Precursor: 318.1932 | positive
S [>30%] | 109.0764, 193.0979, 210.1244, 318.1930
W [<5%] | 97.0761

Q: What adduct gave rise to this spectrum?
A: [M+H]+
Q: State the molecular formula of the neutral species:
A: C16H23N5O2
Q: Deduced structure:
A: CCc1nc(CNC(=O)c2nn(C)c3c2CC(C)OC3C)c[nH]1
Q: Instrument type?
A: Bruker timsTOF Pro 2
Q: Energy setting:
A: 20 eV
Q: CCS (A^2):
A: 182.8
